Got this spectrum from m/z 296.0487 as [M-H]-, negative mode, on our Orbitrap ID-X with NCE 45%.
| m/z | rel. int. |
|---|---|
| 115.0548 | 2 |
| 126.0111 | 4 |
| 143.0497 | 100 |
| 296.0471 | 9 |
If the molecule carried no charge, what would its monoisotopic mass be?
297.0557
Which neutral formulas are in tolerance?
C10H11F4N3OS (+0.3 ppm), C17H12ClNO2 (+1.1 ppm), C14H13ClFNO3 (-2.8 ppm), C7H12F5N3O2S (-3.6 ppm); 25 CHNOPSFCl formulas within 5 ppm
Empirical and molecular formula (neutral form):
C17H12ClNO2
Structural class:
Naphthalenecarboxylic acids and derivatives
Give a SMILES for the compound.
O=C(Nc1ccc(Cl)cc1)c1cc2ccccc2cc1O
